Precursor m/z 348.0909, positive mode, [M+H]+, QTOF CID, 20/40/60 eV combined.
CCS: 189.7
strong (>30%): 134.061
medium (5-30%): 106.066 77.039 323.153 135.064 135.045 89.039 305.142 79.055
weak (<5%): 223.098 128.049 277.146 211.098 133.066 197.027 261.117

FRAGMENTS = 135.045 C8H7O2+, 134.061 C8H8NO+, 106.066 C7H8N+, 89.039 C7H5+, 79.055 C6H7+, 77.039 C6H5+
DIAGNOSTIC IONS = 77.039 = phenyl
FORMULA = C17H17NO5S
SMILES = O=C(O)c1cccc(CNS(=O)(=O)c2ccc3c(c2)CCCO3)c1
NAME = 3-[(3,4-dihydro-2H-1-benzopyran-6-sulfonamido)methyl]benzoic acid
